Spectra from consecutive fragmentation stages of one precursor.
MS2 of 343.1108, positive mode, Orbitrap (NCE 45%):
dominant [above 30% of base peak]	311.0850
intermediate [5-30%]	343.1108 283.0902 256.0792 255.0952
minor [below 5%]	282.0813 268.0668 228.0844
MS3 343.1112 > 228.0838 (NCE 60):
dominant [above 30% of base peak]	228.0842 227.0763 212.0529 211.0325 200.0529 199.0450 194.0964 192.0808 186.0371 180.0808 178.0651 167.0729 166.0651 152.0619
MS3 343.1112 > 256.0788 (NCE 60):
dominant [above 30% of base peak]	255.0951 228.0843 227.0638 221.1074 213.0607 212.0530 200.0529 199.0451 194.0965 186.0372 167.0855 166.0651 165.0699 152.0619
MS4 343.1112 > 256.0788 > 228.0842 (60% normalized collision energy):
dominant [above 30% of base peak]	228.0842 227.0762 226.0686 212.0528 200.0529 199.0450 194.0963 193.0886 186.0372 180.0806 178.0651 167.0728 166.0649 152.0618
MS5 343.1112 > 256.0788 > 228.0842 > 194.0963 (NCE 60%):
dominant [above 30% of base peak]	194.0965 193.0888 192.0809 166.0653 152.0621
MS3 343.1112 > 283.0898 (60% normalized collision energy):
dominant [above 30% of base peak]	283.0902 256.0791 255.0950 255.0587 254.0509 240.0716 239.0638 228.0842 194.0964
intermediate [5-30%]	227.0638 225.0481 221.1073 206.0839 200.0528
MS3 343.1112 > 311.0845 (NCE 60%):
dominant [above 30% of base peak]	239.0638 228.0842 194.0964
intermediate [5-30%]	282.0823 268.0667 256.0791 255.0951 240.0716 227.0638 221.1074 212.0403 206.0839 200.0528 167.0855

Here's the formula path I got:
C18H19N2O3S+ -(C3H5NO2)-> C15H14NOS+ -(CO)-> C14H14NS+ -(H2S)-> C14H12N+
C18H19N2O3S+ -(C2H4O2)-> C16H15N2OS+
C18H19N2O3S+ -(CH4O)-> C17H15N2O2S+
Adduct	[M+H]+
Formula	C18H18N2O3S
Name	methyl 3-amino-4-(5-methyl-2-furyl)-5,6,7,8-tetrahydrothieno[2,3-b]quinoline-2-carboxylate
Smiles	COC(=O)c1sc2nc3c(c(-c4ccc(C)o4)c2c1N)CCCC3
